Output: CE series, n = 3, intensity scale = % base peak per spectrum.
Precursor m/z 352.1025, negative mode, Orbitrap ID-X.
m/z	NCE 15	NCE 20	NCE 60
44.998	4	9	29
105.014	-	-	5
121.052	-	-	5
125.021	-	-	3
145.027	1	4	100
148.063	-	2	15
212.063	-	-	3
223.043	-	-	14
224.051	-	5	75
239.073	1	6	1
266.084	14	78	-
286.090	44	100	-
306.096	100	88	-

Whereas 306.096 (C14H11F3N5-) is the most intense fragment under gentle conditions, 145.027 (C7H4F3-) prevails under harsh ones.
1. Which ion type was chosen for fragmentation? [M+HCOO]-
2. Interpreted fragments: 306.096 C14H11F3N5-, 286.090 C14H10F2N5-, 266.084 C14H9FN5-, 148.063 C6H6N5-, 145.027 C7H4F3-
3. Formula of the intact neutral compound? C14H12F3N5
4. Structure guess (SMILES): c1nc(NCCc2ccc(F)c(F)c2F)c2cnn(C)c2n1
5. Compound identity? 1-methyl-N-[2-(2,3,4-trifluorophenyl)ethyl]-1H-pyrazolo[3,4-d]pyrimidin-4-amine
